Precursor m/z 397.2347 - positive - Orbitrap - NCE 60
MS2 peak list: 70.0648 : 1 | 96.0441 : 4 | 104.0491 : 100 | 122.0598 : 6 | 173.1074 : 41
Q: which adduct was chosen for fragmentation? [M+H]+. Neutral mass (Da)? 396.2274. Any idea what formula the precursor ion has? C21H29N6O2+. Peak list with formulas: 173.1074 C11H13N2+. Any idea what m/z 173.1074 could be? C11H13N2+. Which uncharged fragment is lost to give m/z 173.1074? C10H16N4O2. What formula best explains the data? C21H28N6O2. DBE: 11. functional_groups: secondary amine, aniline nitrogen, pyridine, pyrrolidine, imidazole, pyrimidine. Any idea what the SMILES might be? CC(C)c1nc(CNC2CCN(c3cc(=O)n(C)c(=O)n3C)C2)c2ccccn12.
